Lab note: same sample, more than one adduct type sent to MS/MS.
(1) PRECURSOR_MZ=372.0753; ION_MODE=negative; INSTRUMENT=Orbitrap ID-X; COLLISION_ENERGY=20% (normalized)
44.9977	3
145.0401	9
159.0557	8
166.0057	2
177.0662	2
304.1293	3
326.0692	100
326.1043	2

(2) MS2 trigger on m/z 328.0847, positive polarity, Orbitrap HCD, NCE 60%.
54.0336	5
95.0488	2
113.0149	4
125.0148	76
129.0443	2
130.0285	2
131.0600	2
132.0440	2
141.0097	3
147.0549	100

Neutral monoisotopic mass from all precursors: 327.0771 from 372.0753 as [M+HCOO]-, 327.0774 from 328.0847 as [M+H]+.
Neutral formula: C17H14ClN3O2
Give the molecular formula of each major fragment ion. from the [M+HCOO]- precursor, 326.0692 C17H13ClN3O2-; 159.0557 C9H7N2O-; 145.0401 C8H5N2O-
Can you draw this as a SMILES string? O=C(Cn1cnc2ccccc2c1=O)NCc1ccc(Cl)cc1
